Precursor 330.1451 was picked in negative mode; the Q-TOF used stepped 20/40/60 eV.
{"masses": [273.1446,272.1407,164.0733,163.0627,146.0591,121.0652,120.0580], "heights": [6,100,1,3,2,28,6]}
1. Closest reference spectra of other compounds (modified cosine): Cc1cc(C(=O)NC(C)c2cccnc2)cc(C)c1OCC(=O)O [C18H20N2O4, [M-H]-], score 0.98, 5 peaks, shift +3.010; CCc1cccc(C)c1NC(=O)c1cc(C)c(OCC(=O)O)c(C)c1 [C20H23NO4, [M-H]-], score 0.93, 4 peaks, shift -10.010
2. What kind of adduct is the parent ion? [M-H]-
3. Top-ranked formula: C17H21N3O4
4. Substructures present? carboxylic acid, amide, benzene ring, pyrazole
5. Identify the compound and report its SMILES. Cc1cc(C(=O)NC(C)c2cnn(C)c2)cc(C)c1OCC(=O)O
